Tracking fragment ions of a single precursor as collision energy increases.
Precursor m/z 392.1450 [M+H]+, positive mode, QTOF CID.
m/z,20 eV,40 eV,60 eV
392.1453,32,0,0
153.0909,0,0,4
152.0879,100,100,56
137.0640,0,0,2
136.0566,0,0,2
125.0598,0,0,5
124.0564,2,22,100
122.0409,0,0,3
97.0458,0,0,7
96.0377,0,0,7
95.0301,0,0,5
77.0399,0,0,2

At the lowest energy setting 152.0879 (C9H11FN+) is the base peak; at the highest, 124.0564 (C7H7FN+) is.
Q: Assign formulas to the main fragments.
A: 152.0879 C9H11FN+, 124.0564 C7H7FN+
Q: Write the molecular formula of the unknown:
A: C19H22FN3O3S
Q: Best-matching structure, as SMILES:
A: c12ccc(S(N)(=O)=O)cc1CC(C)N2C(=O)CN(CC)c1ccc(F)cc1
Q: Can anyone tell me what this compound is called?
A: 1-{2-[ethyl(4-fluorophenyl)amino]acetyl}-2-methyl-2,3-dihydro-1H-indole-5-sulfonamide
